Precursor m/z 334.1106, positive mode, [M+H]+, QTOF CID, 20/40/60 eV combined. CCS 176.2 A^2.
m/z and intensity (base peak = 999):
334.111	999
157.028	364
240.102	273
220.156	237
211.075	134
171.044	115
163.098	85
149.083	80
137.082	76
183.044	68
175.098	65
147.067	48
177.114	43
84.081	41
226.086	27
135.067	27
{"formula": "C12H20ClN5O2S", "smiles": "CCN(C1CCN(c2ncnc(N)c2Cl)CC1)S(C)(=O)=O", "name": "N-[1-(6-amino-5-chloropyrimidin-4-yl)piperidin-4-yl]-N-ethylmethanesulfonamide"}
